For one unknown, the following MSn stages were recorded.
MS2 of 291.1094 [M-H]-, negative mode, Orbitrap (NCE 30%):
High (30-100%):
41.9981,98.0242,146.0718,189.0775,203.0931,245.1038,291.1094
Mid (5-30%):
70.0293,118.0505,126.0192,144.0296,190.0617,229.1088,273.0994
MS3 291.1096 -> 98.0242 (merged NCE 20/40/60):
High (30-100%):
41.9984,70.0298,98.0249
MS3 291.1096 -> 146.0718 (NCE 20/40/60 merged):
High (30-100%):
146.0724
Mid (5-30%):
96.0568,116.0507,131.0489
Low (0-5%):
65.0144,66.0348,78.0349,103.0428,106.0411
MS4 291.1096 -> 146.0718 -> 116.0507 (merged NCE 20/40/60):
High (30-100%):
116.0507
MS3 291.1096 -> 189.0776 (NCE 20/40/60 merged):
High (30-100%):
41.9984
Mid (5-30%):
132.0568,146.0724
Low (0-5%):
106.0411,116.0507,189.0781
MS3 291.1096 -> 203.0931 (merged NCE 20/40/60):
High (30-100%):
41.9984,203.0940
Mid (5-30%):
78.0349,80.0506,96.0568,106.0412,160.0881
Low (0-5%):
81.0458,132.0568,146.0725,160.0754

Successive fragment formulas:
C13H15N4O4- -(C9H11N3O2)-> C4H4NO2-
C13H15N4O4- -(C5H7NO4)-> C8H8N3- -(H2N2)-> C8H6N-
C13H15N4O4- -(C4H6O3)-> C9H9N4O-
C13H15N4O4- -(C3H4O3)-> C10H11N4O-
Best-fit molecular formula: C13H16N4O4. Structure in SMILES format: Cc1cc2ncc(C(=O)NCC(C)(O)C(=O)O)c(C)n2n1.
